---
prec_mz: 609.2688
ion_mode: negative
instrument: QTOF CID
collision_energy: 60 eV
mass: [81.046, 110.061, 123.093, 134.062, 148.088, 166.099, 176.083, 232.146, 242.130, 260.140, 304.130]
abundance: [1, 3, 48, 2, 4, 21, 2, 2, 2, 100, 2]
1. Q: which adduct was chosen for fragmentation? [2M-H]-
2. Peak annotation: 260.140 C14H18N3O2-, 166.099 C8H12N3O-, 148.088 C8H10N3-, 123.093 C7H11N2-
3. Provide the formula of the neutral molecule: C15H19N3O4
4. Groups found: carboxylic acid, amide, furan, pyrazole
5. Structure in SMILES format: Cc1cc(CNC(=O)c2cc(C(C)(C)C)n[nH]2)oc1C(=O)O
6. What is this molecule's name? 5-{[(3-tert-butyl-1H-pyrazol-5-yl)formamido]methyl}-3-methylfuran-2-carboxylic acid
